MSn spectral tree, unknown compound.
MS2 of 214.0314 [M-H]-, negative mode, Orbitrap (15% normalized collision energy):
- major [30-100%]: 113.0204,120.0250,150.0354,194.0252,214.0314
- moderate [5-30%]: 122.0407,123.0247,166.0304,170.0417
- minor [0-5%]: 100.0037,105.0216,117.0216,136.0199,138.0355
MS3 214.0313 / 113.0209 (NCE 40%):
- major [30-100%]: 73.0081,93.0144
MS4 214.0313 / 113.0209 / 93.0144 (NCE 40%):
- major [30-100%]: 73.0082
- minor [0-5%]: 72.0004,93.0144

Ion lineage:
C9H6F2NO3-, minus C3H3NO3 gives C6H3F2-, minus FH gives C6H2F-
formula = C9H7F2NO3
smiles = O=C(O)CNC(=O)c1ccc(F)cc1F
